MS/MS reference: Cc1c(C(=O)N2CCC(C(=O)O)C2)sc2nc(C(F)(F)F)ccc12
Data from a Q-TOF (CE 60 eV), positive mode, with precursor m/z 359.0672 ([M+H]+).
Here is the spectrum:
102.0339 (3), 146.0065 (7), 148.0217 (3), 152.0310 (42), 166.0128 (14), 168.9926 (3), 172.0376 (100), 189.9936 (3), 196.0031 (30), 198.0192 (8), 216.0093 (64), 244.0042 (69, C10H5F3NOS+)
CCS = 178.4
